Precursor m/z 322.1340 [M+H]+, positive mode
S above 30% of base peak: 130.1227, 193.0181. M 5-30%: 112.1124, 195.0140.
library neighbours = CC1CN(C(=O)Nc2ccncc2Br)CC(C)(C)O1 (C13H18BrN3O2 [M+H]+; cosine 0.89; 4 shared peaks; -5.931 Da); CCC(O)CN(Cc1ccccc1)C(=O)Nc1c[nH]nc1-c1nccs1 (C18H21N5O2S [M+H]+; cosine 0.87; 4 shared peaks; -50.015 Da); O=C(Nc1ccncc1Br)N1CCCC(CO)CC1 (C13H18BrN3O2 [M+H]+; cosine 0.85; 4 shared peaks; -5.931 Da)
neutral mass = 321.1259
formula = C14H19N5O2S
rdbe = 8
smiles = CCC1(O)CCN(C(=O)Nc2c[nH]nc2-c2nccs2)CC1
instrument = Bruker timsTOF Pro 2
collision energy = 20 eV
ccs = 175.8
